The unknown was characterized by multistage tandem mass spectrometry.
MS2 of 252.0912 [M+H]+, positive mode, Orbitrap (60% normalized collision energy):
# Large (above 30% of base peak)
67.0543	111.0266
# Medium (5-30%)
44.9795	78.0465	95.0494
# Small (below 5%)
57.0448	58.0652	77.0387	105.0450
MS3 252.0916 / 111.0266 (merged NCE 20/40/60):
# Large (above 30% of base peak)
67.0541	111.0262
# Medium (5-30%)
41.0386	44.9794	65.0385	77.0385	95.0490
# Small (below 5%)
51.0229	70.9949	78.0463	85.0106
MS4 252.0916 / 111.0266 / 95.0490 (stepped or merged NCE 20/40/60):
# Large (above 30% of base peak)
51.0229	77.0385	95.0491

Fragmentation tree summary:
C10H14N5OS+, minus C4H7N5O gives C6H7S+
- What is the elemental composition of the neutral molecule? C10H13N5OS
- Best-matching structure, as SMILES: CC(c1cccs1)N(C)C(=O)Cn1cnnn1
